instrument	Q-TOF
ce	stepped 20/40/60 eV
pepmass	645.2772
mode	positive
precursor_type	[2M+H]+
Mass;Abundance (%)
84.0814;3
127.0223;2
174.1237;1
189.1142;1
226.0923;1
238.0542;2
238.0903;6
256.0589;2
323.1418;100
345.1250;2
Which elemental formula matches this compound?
C16H22N2O3S
Enter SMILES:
O=C(NCc1cccc(S(=O)(=O)N2CCCCC2)c1)C1CC1
